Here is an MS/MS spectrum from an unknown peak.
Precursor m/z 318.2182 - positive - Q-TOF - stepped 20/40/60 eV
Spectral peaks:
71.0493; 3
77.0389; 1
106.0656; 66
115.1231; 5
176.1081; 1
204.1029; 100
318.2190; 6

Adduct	[M+H]+
Formula	C18H27N3O2
Rdbe	7
Smiles	CCN1CCN(Cc2ccc(NC(=O)C3CCCO3)cc2)CC1
